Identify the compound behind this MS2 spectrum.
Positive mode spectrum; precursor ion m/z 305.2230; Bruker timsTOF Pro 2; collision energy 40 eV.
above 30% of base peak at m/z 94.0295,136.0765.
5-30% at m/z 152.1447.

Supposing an [M+H]+ ion, M works out to 305.2230 - 1.0073 = 304.2157 Da.
Elemental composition C18H28N2O2 (+2.1 ppm, RDBE 6), picked from 9 formulas within 10 ppm.
Fragments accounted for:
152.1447 C10H18N+, loss of C8H11NO2
136.0765 C8H10NO+, loss of C10H19NO
94.0295 C5H4NO+, loss of C13H25NO
Likely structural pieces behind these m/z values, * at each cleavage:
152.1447 *C1CCCCC1C1CCCN1*
136.0765 *C(=O)c1cccn1C(C)C
94.0295 *C(=O)c1cccn1*
Taken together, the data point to CC(C)n1cccc1C(=O)N1CCCC1C1CCCCC1O (C18H28N2O2).
